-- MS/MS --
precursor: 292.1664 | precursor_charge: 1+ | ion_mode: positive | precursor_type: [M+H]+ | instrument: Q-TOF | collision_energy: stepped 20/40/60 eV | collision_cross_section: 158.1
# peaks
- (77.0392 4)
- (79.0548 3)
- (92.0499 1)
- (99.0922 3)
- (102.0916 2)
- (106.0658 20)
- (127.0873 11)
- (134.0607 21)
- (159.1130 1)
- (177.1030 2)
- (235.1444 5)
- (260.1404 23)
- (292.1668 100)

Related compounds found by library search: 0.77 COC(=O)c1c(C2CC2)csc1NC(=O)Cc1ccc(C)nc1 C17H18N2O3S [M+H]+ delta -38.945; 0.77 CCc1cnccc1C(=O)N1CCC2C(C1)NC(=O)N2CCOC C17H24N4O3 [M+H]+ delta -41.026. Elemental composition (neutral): C15H21N3O3. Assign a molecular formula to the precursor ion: C15H22N3O3+. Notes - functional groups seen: amide; lactam; methoxy; pyridine; piperazine. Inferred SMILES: COCCN1CCN(C(=O)Cc2ccc(C)nc2)CC1=O. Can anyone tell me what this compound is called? 1-(2-methoxyethyl)-4-[2-(6-methylpyridin-3-yl)acetyl]piperazin-2-one.
